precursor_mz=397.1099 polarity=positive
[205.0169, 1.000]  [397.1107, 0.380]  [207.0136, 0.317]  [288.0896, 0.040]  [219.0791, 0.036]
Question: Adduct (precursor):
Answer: [M+H]+
Question: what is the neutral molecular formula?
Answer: C17H21ClN4O3S
Question: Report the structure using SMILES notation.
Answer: C(C)S(=O)(=O)NC1CCN(C(=O)c2cnn(-c3ccc(Cl)cc3)c2)CC1
Question: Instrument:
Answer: Bruker timsTOF Pro 2
Question: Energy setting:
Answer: 20 eV
Question: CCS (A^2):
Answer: 195.3
